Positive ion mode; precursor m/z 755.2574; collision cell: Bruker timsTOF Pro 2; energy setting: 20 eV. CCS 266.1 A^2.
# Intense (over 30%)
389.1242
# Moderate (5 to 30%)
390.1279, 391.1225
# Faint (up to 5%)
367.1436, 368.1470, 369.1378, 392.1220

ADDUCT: [2M+Na]+
FORMULA: C18H23ClN2O4
